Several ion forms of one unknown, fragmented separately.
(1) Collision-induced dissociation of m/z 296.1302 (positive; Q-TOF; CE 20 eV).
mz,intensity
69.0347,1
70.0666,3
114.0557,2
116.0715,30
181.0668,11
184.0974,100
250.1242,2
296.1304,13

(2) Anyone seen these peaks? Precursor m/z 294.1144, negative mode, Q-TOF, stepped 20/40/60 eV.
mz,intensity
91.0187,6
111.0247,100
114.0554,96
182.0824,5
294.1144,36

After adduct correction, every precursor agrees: 295.1229 from 296.1302 as [M+H]+, 295.1217 from 294.1144 as [M-H]-.
Elemental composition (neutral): C15H18FNO4. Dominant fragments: from the [M-H]- precursor, 182.0824 C9H12NO3-, 114.0554 C5H8NO2-, 111.0247 C6H4FO-, 91.0187 C6H3O-. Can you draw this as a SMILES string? O=C(O)C1CCCN1C(=O)CCCOc1cccc(F)c1.
